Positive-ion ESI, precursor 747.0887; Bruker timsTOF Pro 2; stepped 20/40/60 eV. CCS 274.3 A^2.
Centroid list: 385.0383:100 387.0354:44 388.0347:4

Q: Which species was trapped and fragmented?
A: [2M+Na]+
Q: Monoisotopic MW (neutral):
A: 362.0492
Q: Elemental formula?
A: C17H15ClN2O3S
Q: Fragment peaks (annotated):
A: 385.0383 C17H15ClN2NaO3S+
